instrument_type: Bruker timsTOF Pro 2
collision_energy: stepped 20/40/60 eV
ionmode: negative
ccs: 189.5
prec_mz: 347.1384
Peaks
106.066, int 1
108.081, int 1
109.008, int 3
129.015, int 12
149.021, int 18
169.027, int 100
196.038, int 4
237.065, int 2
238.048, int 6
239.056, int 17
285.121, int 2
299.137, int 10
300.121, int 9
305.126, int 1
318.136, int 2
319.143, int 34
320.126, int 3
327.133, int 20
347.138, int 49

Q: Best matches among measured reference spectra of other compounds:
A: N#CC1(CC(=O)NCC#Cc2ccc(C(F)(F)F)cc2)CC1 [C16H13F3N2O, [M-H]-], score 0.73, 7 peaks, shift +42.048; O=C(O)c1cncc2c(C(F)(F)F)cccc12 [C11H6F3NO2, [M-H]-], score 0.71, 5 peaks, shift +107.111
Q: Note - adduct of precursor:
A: [M-H]-
Q: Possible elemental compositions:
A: C19H19F3N2O (+2.1 ppm), C11H23F3N4O3S (+4.0 ppm), C9H26ClN6O4P (+4.3 ppm), C18H27Cl2FO (+9.7 ppm); 65 CHNOPSFCl formulas within 10 ppm
Q: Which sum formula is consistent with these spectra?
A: C19H19F3N2O
Q: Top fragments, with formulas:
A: 327.133 C19H17F2N2O-; 319.143 C18H18F3N2-; 300.121 C18H16F2NO-; 239.056 C12H8F3NO-; 238.048 C12H7F3NO-; 169.027 C9H4F3-; 149.021 C9H3F2-; 129.015 C9H2F-
Q: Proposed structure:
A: N#CC1(CC(=O)NCC#Cc2ccc(C(F)(F)F)cc2)CCCCC1
